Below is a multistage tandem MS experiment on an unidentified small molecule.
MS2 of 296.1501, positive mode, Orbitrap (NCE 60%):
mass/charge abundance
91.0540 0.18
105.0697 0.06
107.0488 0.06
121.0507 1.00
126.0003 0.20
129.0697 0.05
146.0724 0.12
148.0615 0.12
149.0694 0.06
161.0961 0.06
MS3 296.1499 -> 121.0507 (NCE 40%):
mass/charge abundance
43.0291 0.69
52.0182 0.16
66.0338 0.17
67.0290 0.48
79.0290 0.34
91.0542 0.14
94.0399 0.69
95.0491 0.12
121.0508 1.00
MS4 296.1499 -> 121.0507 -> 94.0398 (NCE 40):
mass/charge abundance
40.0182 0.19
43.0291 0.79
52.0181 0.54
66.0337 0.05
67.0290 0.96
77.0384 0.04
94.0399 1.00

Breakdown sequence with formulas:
C16H18N5O+ -(C11H13NO)-> C5H5N4+ -(CHN)-> C4H4N3+
Note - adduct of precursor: [M+H]+
What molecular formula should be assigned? C16H17N5O
Structure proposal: COc1ccc(C2CCCN2c2ccc3nncn3n2)cc1
